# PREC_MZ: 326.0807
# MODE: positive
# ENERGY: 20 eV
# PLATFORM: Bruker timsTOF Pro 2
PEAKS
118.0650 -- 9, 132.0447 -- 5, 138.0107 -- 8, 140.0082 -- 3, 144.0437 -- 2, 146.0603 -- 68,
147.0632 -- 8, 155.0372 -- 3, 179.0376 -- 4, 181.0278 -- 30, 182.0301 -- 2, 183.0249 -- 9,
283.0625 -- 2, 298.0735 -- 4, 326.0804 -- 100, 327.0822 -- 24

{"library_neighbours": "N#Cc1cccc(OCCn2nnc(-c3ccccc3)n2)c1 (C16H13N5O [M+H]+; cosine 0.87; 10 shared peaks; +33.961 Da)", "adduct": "[M+H]+", "candidate_formulas": "C12H21FNO2PS2 (-0.3 ppm), C16H12ClN5O (+1.2 ppm), C12H20ClNO5S (-5.1 ppm), C13H16ClN5OS (-9.2 ppm); 77 CHNOPSFCl formulas within 10 ppm", "formula": "C16H12ClN5O", "smiles": "N#Cc1cccc(OCCn2nnc(-c3ccc(Cl)cc3)n2)c1"}
